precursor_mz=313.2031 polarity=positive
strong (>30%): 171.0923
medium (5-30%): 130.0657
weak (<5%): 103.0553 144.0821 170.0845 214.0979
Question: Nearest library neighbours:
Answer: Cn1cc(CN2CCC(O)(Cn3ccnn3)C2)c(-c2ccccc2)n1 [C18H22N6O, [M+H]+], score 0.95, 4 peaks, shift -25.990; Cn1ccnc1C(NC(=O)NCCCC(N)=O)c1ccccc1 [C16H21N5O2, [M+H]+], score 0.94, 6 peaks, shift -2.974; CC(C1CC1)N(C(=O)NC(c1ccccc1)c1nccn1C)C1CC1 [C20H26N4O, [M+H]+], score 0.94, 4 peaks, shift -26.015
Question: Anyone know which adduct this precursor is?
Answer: [M+H]+
Question: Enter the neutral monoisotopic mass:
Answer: 312.1950
Question: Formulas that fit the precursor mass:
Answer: C18H24N4O (+2.6 ppm), C8H25FN10S (-3.3 ppm), C14H30ClFN2O2 (-6.9 ppm), C11H21FN10 (+7.5 ppm), C12H29ClN4O3 (+9.6 ppm); 19 CHNOPSFCl formulas within 10 ppm
Question: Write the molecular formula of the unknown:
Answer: C18H24N4O
Question: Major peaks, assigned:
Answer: 214.0979 C12H12N3O+; 171.0923 C11H11N2+; 170.0845 C11H10N2+
Question: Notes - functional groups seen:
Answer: urea; benzene ring; imidazole
Question: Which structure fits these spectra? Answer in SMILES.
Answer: CN(CC1CCC1)C(=O)NC(c1ccccc1)c1nccn1C
Question: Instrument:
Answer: Bruker timsTOF Pro 2
Question: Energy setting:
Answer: 40 eV
Question: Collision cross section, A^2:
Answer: 176.6
